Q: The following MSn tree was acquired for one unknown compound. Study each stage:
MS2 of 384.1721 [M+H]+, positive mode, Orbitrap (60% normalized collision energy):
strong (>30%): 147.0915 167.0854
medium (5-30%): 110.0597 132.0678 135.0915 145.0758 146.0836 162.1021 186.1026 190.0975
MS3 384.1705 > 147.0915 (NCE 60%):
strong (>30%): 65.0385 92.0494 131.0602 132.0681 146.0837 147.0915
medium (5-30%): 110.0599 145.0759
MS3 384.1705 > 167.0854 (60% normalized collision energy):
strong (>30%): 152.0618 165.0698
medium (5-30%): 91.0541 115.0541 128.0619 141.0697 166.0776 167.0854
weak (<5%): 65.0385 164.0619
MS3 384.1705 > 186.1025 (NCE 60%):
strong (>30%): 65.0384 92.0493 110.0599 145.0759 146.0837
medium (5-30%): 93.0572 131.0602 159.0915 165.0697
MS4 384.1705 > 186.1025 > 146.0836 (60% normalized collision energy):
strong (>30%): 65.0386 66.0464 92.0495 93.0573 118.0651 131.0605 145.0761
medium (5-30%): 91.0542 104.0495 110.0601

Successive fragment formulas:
C24H22N3O2+ -(C15H11NO2)-> C9H11N2+
C24H22N3O2+ -(C11H11N3O2)-> C13H11+
C24H22N3O2+ -(C13H10O2)-> C11H12N3+ -(C2H2N)-> C9H10N2+
Formula: C24H21N3O2
Smiles: Cc1nc2cccc(C)n2c(=O)c1NC(=O)Cc1ccc(-c2ccccc2)cc1
